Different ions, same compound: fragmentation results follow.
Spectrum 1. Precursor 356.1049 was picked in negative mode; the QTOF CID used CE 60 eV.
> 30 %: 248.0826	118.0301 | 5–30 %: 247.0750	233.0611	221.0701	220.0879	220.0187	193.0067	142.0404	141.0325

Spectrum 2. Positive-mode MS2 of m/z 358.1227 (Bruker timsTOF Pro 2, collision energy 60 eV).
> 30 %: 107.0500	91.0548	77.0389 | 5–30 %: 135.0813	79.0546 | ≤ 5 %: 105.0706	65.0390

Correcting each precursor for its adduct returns 357.1122 from 356.1049 as [M-H]-, 357.1154 from 358.1227 as [M+H]+.
Q: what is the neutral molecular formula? C18H19N3O3S. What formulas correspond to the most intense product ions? from the [M-H]- precursor, 248.0826 C15H10N3O-; 220.0879 C14H10N3-; 220.0187 C9H6N3O2S-; 193.0067 C8H5N2O2S-; 118.0301 C7H4NO-. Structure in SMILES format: CCOc1cccc(CNc2ncnc3ccc(S(C)(=O)=O)cc23)c1. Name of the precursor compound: N-[(3-ethoxyphenyl)methyl]-6-methanesulfonylquinazolin-4-amine.
